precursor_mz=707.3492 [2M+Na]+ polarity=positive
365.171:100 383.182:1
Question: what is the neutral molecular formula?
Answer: C17H22N6O2
Question: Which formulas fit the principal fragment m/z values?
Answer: 365.171 C17H22N6NaO2+
Question: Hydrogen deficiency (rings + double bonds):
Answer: 10
Question: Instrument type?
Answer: Bruker timsTOF Pro 2
Question: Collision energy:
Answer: 20 eV
Question: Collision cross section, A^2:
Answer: 272.2
